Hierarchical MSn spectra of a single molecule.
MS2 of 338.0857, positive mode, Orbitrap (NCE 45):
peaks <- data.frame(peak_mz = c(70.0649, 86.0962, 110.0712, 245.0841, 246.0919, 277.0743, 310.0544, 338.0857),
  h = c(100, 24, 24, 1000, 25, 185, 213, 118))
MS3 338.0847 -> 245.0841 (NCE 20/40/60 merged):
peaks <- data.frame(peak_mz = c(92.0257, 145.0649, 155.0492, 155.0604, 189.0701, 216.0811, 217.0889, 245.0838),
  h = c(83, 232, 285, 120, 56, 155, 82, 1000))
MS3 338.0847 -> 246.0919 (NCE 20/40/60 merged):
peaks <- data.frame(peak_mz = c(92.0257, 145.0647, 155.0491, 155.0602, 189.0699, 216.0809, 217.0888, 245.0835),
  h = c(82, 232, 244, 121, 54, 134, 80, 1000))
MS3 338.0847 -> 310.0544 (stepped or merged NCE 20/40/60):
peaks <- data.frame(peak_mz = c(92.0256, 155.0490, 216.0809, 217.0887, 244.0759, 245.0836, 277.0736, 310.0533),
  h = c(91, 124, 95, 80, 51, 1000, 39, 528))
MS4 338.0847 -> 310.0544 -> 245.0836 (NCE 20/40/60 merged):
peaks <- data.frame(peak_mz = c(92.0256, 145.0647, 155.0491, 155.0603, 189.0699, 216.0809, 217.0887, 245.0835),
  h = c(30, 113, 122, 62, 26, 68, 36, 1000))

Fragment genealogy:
C19H16NO3S+ -(C2H5O2S)-> C17H11NO+
C19H16NO3S+ -(C2H4O2S)-> C17H12NO+
C19H16NO3S+ -(C2H4)-> C17H12NO3S+ -(HO2S)-> C17H11NO+
How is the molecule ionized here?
[M+H]+
Proposed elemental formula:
C19H15NO3S
Classification:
Naphthalenes
Can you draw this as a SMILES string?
c1cc2oc(-c3ccc4ccccc4c3)nc2cc1S(=O)(=O)CC
Assigned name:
Ezutromid
